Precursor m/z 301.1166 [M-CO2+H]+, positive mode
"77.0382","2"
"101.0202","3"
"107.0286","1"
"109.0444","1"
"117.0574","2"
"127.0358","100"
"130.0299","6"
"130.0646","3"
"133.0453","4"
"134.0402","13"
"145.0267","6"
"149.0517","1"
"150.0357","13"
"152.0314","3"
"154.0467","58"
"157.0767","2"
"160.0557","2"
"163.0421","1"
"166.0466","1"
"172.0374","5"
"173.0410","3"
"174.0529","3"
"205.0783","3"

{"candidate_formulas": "C17H19ClF2O3 (+0.2 ppm), C15H15F3N2O4 (+2.2 ppm), C20H18ClFO2 (+3.5 ppm), C11H22FN2O5PS (+5.9 ppm), C11H22Cl2N4O4 (-7.7 ppm); 94 CHNOPSFCl formulas within 10 ppm", "formula": "C15H15F3N2O4", "rdbe": "8", "smiles": "O=C1C(NC(=O)C(C)C(=O)O)CCN1c1ccccc1C(F)(F)F", "instrument": "Bruker timsTOF Pro 2", "collision_energy": "60 eV", "ccs": "159.9"}
